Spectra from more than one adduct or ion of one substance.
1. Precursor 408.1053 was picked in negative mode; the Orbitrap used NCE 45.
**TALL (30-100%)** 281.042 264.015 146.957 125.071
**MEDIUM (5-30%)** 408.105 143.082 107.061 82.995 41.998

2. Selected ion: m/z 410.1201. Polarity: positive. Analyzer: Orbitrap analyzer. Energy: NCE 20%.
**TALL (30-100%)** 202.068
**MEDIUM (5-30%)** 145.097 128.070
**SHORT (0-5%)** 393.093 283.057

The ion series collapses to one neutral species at 409.1126 from 408.1053 as [M-H]-, 409.1128 from 410.1201 as [M+H]+.
Q: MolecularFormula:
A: C18H23N3O4S2
Q: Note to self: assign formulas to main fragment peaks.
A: from the [M+H]+ precursor, 393.093 C18H21N2O4S2+, 283.057 C12H15N2O2S2+, 145.097 C6H13N2O2+, 128.070 C6H10NO2+
Q: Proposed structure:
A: CC(NC(=O)CCCCC(N)=O)c1ccccc1NS(=O)(=O)c1cccs1
